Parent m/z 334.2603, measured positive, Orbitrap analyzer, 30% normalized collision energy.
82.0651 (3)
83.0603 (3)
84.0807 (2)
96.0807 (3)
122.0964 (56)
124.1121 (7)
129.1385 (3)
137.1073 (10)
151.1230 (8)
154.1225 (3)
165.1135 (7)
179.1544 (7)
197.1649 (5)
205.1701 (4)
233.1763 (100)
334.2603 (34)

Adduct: [M+H]+
Candidate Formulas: C18H31N5O (+0.5 ppm), C16H36N3O2P (-4.5 ppm), C17H35NO5 (+4.5 ppm); 5 CHNOPSFCl formulas within 5 ppm
Formula: C18H31N5O
Groups: secondary amine, tertiary amine, piperidine
Smiles: O1CCC(NC2CCN(Cc3cn(C4CCCC4)nn3)CC2)CC1
Name: 1-[(1-cyclopentyl-1H-1,2,3-triazol-4-yl)methyl]-N-(oxan-4-yl)piperidin-4-amine
